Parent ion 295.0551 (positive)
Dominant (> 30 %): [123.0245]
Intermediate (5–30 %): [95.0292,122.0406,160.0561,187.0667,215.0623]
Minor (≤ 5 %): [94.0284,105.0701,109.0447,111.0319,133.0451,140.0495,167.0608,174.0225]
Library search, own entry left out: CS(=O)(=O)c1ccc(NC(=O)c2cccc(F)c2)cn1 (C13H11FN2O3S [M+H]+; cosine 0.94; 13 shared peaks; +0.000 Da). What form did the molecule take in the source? [M+H]+. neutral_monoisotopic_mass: 294.0474. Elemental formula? C13H11FN2O3S. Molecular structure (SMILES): CS(=O)(=O)c1ccc(NC(=O)c2ccccc2F)cn1. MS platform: Bruker timsTOF Pro 2. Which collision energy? 40 eV. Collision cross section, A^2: 165.3.
